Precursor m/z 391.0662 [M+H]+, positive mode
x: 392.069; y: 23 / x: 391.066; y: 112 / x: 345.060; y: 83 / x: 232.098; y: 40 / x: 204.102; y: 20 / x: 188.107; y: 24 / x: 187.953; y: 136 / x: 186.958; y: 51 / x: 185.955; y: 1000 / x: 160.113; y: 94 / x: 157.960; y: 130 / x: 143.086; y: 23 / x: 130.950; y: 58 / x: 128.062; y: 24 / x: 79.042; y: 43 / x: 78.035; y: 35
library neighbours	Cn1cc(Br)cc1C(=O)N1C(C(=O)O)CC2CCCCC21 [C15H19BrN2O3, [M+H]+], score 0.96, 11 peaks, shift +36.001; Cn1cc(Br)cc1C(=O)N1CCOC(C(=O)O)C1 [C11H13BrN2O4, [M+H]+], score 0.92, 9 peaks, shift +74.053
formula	C18H19BrN2O3
precursor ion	C18H20BrN2O3+
fragments	345.060 C17H18BrN2O+; 232.098 C13H14NO3+; 185.955 C6H5BrNO+; 160.113 C11H14N+; 157.960 C5H5BrN+; 79.042 C5H5N+; 78.035 C5H4N+
groups	carboxylic acid; amide; benzene ring; piperidine; aryl bromide
smiles	Cn1cc(Br)cc1C(=O)N1CCC(C(=O)O)(c2ccccc2)CC1
name	1-(4-bromo-1-methyl-1H-pyrrole-2-carbonyl)-4-phenylpiperidine-4-carboxylic acid
instrument	Bruker timsTOF Pro 2
collision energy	stepped 20/40/60 eV
ccs	187.4
